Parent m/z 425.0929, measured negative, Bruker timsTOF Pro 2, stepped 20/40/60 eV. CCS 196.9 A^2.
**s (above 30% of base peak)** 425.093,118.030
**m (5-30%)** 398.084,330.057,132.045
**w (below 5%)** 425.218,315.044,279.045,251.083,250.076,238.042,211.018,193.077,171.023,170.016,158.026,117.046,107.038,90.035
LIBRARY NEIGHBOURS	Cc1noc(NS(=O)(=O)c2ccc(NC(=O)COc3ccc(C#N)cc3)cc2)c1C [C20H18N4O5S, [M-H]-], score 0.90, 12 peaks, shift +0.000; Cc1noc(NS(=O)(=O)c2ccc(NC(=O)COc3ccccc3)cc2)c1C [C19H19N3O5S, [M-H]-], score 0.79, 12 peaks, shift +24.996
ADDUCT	[M-H]-
NEUTRAL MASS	426.0998
FORMULA	C20H18N4O5S
FRAGMENTS	398.084 C19H16N3O5S-; 330.057 C15H12N3O4S-; 251.083 C15H11N2O2-; 132.045 C8H6NO-; 118.030 C7H4NO-
NEUTRAL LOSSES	CHN (hydrogen cyanide) to 398.084
RDBE	14
SMILES	Cc1noc(NS(=O)(=O)c2ccc(NC(=O)COc3ccccc3C#N)cc2)c1C
